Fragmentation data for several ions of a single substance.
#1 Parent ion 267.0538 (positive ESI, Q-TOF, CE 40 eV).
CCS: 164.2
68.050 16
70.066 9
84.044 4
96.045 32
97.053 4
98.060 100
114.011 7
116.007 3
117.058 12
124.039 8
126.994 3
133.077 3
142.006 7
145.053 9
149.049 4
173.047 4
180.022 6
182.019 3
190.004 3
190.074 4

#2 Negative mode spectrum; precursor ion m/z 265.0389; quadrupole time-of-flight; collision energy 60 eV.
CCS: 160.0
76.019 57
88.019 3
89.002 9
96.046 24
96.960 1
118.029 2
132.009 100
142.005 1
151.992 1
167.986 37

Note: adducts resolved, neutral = 266.0465 from 267.0538 as [M+H]+, 266.0462 from 265.0389 as [M-H]-.
Q: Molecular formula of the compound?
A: C12H11ClN2O3
Q: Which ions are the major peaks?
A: from the [M+H]+ precursor, 124.039 C6H6NO2+, 98.060 C5H8NO+, 96.045 C5H6NO+, 70.066 C4H8N+, 68.050 C4H6N+
Q: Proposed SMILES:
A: Cc1nc(C)c(C(=O)Nc2ccc(Cl)cc2O)o1
